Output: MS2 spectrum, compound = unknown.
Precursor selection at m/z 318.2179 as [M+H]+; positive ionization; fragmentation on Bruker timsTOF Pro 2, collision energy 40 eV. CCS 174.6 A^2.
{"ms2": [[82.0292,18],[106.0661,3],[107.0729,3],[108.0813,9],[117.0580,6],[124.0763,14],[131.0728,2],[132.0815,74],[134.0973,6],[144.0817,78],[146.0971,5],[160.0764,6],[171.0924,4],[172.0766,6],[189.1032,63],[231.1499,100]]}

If [M+H]+ is correct, the neutral compound is 318.2179 - 1.0073 = 317.2106 Da.
12 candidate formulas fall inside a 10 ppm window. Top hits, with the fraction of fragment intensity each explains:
C18H27N3O2 +0.9 ppm, 99%
C8H25F2N9O2 +2.2 ppm, 67%
C14H23N9 +9.4 ppm, 72%
Peak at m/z 189.1032: consistent with C11H13N2O+ from C18H27N3O2, impossible for C14H23N9.
Top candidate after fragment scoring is C18H27N3O2 at +0.9 ppm with RDBE 7.
MS2 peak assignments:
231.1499 C14H19N2O+, loss of morpholine (C4H9NO)
189.1032 C11H13N2O+, loss of C7H15NO
172.0766 C11H10NO+, loss of C7H18N2O
160.0764 C10H10NO+, loss of C8H18N2O
144.0817 C10H10N+, loss of C8H18N2O2
132.0815 C9H10N+, loss of C9H18N2O2
124.0763 C7H10NO+, loss of C11H18N2O
108.0813 C7H10N+, loss of C11H18N2O2
82.0292 C4H4NO+, loss of C14H24N2O
Putative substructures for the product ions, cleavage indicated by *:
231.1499 *Cc1ccccc1NC1CCN(C(C)C)C1=O
189.1032 *Nc1ccccc1CN1CCOCC1
124.0763 *C1CCN(C(C)C)C1=O
108.0813 *Cc1ccccc1N*
Output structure CC(C)N1CCC(Nc2ccccc2CN2CCOCC2)C1=O, formula C18H27N3O2.
